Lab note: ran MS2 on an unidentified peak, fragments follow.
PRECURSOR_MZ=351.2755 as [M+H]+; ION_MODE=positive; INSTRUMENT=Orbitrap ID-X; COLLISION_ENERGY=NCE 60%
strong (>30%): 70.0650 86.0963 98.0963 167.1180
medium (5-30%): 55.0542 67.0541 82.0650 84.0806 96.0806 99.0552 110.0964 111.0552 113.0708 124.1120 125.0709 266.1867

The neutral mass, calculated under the [M+H]+ assumption, is 351.2755 - 1.0073 = 350.2682 Da.
7 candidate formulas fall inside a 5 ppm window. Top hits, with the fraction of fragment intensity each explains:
C19H34N4O2 +0.1 ppm, 100%
C12H34N10S -1.8 ppm, 64%
C12H31FN10O +4.5 ppm, 65%
Evidence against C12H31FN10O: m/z 266.1867 is matched only by C14H24N3O2+ from C19H34N4O2.
Most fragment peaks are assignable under C19H34N4O2, so it is kept (+0.1 ppm, RDBE 5).
Product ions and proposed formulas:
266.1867 C14H24N3O2+, loss of piperidine (C5H11N)
167.1180 C9H15N2O+, loss of C10H20N2O
124.1120 C8H14N+, loss of C11H21N3O2
111.0552 C5H7N2O+, loss of C14H28N2O
110.0964 C7H12N+, loss of C12H23N3O2
98.0963 C6H12N+, loss of C13H23N3O2
86.0963 C5H12N+, loss of C14H23N3O2
70.0650 C4H8N+, loss of C15H27N3O2; pyrrolinium (proline/pyrrolidine immonium)
67.0541 C5H7+, loss of C14H28N4O2
Matched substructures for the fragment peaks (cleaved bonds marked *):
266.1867 *C(C)(C)CNC(=O)C(=O)N1CCC2CCC(C1)N2C
167.1180 *C(=O)N1CCC2CCC(C1)N2C
124.1120 *C(C)(C)N1CCCCC1
86.0963 *N1CCCCC1
The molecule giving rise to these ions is CN1C2CCC1CN(C(=O)C(=O)NCC(C)(C)N1CCCCC1)CC2 (C19H34N4O2).
